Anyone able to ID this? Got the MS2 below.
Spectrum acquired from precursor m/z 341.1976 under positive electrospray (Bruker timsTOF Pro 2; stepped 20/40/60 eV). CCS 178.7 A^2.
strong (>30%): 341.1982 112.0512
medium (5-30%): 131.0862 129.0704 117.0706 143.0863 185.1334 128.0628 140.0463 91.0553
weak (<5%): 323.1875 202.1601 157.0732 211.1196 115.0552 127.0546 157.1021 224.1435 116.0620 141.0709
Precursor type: [M+H]+
What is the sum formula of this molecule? C19H24N4O2
Translate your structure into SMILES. Cn1cnn(CC(=O)N2CCCC2C2CCCc3ccccc32)c1=O
